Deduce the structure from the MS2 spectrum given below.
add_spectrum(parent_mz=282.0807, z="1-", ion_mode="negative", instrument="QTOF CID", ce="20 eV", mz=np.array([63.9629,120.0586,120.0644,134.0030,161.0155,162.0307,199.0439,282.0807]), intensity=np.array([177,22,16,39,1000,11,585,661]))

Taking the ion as [M-H]-, the neutral mass is 282.0807 + 1.0073 = 283.0880 Da.
28 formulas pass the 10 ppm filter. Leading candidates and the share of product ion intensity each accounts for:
C13H17NO4S +0.5 ppm, 99%
C10H18FNO5S -3.5 ppm, 96%
C8H18ClN5O2S +3.5 ppm, 99%
C7H18N5O3PS +4.2 ppm, 99%
Equal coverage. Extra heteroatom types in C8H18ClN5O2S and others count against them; C13H17NO4S stands (+0.5 ppm, RDBE 6).
Here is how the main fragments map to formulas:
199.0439 C9H11O3S-, loss of C4H5NO
161.0155 C5H7NO3S-, loss of C8H9O
134.0030 C4H6O3S-, loss of C9H10NO
63.9629 O2S-, loss of C13H16NO2
These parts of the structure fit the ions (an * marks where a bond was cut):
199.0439 *CS(=O)(=O)Cc1cccc(OC)c1
161.0155 *S(=O)(=O)CC(=O)NC1CC1
Verdict: COc1cccc(CS(=O)(=O)CC(=O)NC2CC2)c1 (formula C13H17NO4S).
